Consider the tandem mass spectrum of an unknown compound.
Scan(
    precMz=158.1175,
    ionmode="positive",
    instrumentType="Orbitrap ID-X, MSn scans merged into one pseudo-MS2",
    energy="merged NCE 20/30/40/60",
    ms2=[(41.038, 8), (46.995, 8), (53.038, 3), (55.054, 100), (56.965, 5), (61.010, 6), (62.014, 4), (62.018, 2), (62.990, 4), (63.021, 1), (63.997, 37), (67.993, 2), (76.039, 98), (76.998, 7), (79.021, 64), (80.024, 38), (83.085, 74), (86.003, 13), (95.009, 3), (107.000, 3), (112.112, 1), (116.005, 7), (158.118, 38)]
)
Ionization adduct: [M+H]+. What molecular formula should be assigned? C8H15NO2. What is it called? N-cyclohexylglycine. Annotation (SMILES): O=C(O)CNC1CCCCC1.
